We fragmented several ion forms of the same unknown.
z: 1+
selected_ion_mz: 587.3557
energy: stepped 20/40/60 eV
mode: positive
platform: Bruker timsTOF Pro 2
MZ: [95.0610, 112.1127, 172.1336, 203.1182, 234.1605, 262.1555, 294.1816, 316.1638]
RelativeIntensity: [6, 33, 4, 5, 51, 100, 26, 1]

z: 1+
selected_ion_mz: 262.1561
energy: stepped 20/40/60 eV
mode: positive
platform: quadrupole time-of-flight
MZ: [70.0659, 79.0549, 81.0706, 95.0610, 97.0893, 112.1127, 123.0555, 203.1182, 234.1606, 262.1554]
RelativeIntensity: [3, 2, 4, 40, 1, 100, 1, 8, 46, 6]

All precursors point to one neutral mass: 293.1742 from 587.3557 as [2M+H]+, 293.1750 from 262.1561 as [M+H-CH3OH]+.
Formula: C15H23N3O3
Major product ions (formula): from the [2M+H]+ precursor, 294.1816 C15H24N3O3+; 262.1555 C14H20N3O2+; 234.1605 C13H20N3O+; 112.1127 C7H14N+; 95.0610 C5H7N2+
Enter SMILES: C(C(=O)N(C)C1(C(=O)OC)CCCCC1)c1cc(C)[nH]n1
Common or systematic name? methyl 1-[N-methyl-2-(5-methyl-1H-pyrazol-3-yl)acetamido]cyclohexane-1-carboxylate
